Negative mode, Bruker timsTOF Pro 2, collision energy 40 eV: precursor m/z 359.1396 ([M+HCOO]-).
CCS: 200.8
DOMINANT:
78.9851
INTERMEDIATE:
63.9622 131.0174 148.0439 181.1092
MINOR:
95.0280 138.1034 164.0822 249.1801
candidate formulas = C11H16F2N8O (-0.4 ppm), C13H22N4O3S (+0.4 ppm), C14H15FN8 (+3.3 ppm), C9H21F2N6O2P (-5.6 ppm); 39 CHNOPSFCl formulas within 10 ppm
formula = C13H22N4O3S
fragments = 181.1092 C8H13N4O-; 148.0439 C5H10NO2S-; 131.0174 C5H7O2S-; 78.9851 CH3O2S-; 63.9622 O2S-
smiles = CC(C)c1nn(C)cc1NC(=O)NC1(C)CCS(=O)(=O)C1
